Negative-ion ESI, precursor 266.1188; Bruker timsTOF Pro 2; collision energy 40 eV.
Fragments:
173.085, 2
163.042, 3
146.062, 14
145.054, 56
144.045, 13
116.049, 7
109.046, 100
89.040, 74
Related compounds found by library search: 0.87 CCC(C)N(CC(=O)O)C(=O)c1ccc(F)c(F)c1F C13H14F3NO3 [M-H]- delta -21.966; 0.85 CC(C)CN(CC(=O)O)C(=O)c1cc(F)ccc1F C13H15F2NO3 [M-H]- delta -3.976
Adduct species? [M-H]-
Determine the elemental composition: C14H18FNO3
Annotated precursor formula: C14H17FNO3-
Which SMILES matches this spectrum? CCC(C)N(CC(=O)O)C(=O)c1ccc(C)cc1F
